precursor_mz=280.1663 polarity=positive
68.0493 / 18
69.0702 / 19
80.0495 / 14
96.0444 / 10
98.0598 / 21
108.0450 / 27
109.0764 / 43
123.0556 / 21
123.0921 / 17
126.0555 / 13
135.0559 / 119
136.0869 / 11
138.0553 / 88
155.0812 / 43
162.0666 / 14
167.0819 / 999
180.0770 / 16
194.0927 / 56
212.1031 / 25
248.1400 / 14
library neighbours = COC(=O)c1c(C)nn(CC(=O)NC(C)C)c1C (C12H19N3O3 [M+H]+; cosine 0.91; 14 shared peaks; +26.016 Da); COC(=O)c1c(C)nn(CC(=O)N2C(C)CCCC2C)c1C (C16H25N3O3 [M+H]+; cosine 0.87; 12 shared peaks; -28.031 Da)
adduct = [M+H]+
formula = C14H21N3O3
fragments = 194.0927 C9H12N3O2+, 167.0819 C8H11N2O2+, 155.0812 C7H11N2O2+, 138.0553 C7H8NO2+, 135.0559 C7H7N2O+, 109.0764 C6H9N2+
smiles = C1CCC(NC(=O)Cn2nc(C)c(C(=O)OC)c2C)C1
instrument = Bruker timsTOF Pro 2
collision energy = 40 eV
ccs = 171.9
